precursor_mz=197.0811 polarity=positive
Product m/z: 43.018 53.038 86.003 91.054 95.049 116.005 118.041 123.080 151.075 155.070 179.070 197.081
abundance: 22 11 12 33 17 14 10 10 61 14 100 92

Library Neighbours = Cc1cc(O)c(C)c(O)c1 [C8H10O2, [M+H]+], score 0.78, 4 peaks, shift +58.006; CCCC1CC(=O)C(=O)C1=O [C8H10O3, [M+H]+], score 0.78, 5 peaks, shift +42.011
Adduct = [M+H]+
Formula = C10H12O4
Fragments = 179.070 C10H11O3+; 155.070 C8H11O3+; 151.075 C9H11O2+; 123.080 C8H11O+; 118.041 C8H6O+; 95.049 C6H7O+; 91.054 C7H7+; 43.018 C2H3O+
Class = Organic oxygen compounds > Organooxygen compounds > Carbonyl compounds
Name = Xanthoxylin
Smiles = COc1cc(O)c(C(C)=O)c(OC)c1
Reported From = Croton nepetifolius, Sebastiania schottiana, Zanthoxylum piasezkii, Plagiochila fasciculata and 21 more
Instrument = Orbitrap ID-X
Collision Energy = stepped or merged NCE 20/30/60
